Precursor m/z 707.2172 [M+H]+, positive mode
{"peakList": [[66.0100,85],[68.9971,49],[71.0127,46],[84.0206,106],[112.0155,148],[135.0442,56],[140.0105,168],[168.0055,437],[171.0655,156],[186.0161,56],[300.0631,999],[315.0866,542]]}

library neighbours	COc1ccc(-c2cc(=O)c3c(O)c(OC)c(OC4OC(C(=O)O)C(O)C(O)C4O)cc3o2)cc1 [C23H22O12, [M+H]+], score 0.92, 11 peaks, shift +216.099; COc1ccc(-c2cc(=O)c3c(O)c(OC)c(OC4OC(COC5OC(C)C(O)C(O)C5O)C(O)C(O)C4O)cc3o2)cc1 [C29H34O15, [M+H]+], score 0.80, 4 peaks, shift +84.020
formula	C33H38O17
fragments	315.0866 C17H15O6+, 300.0631 C16H12O6+, 171.0655 C8H11O4+, 168.0055 C7H4O5+, 140.0105 C6H4O4+, 112.0155 C5H4O3+, 84.0206 C4H4O2+, 66.0100 C4H2O+
class	Flavonoids / Flavonoid glycosides
name	Isolinariinn C
smiles	COc1ccc(-c2cc(=O)c3c(O)c(OC)c(OC4OC(COC5OC(C)C(O)C(OC(C)=O)C5OC(C)=O)C(O)C(O)C4O)cc3o2)cc1
instrument	Orbitrap ID-X, MSn scans merged into one pseudo-MS2
collision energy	stepped or merged NCE 20/30/40/60
